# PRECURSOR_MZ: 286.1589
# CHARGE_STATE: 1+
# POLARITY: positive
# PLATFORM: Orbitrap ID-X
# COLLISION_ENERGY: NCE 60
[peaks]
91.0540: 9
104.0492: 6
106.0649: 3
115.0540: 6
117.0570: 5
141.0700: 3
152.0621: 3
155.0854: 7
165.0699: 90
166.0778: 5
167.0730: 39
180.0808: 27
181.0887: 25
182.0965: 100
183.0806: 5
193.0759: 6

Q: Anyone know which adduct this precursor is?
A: [M+H-H2O]+
Q: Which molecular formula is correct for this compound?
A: C21H21NO
Q: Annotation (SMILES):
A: OC(CC(Nc1ccccc1)c1ccccc1)c1ccccc1
Q: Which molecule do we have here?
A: 3-Anilino-1,3-diphenyl-1-propanol
